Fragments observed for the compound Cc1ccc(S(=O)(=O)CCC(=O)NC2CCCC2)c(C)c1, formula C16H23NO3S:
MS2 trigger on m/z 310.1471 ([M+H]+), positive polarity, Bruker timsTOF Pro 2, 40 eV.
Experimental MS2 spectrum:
153.0376/33% C8H9OS+
151.0220/8% C8H7OS+
140.1076/17% C8H14NO+
125.0427/100% C7H9S+
123.0269/3% C7H7S+
91.0553/66% C7H7+
72.0456/7% C3H6NO+
